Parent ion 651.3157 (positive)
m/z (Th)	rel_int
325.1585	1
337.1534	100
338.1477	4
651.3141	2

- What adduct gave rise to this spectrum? [2M+Na]+
- Composition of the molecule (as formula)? C18H22N2O3
- IHD? 9
- MS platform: Bruker timsTOF Pro 2
- Energy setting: 20 eV
- Collision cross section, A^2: 246.3
